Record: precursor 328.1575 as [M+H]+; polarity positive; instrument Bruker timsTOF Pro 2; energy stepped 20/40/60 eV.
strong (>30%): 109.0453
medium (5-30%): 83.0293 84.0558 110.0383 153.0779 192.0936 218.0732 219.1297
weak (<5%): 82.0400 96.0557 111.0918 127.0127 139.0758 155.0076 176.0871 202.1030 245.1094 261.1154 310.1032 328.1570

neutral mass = 327.1495
precursor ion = C17H19FN5O+
fragments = 218.0732 C11H9FN3O+; 192.0936 C10H11FN3+; 153.0779 C6H9N4O+; 109.0453 C7H6F+; 84.0558 C3H6N3+
diagnostic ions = 109.0453 = fluorobenzyl
formula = C17H18FN5O
rdbe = 11
groups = urea; benzene ring; pyrazole; aryl fluoride
name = 3-{1-[(4-fluorophenyl)methyl]-1H-pyrazol-5-yl}-1-[2-(1H-pyrrol-1-yl)ethyl]urea
smiles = O=C(NCCn1cccc1)Nc1ccnn1Cc1ccc(F)cc1
